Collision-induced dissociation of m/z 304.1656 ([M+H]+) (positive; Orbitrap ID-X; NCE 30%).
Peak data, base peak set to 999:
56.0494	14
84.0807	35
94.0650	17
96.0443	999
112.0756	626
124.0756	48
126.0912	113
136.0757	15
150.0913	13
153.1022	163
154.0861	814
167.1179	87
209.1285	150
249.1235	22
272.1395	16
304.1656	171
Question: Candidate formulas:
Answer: C16H21N3O3 (+0.1 ppm), C9H21N9OS (-2.2 ppm), C11H22ClN7O (+2.9 ppm); 11 CHNOPSFCl formulas within 5 ppm
Question: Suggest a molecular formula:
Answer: C16H21N3O3
Question: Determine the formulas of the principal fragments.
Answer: 154.0861 C8H12NO2+; 112.0756 C6H10NO+; 96.0443 C5H6NO+
Question: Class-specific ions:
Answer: 84.0807 = tetrahydropyridinium (piperidine type)
Question: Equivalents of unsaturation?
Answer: 8
Question: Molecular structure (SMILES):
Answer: CC(=O)N1CCC(C(=O)N2CC(Oc3ccncc3)C2)CC1
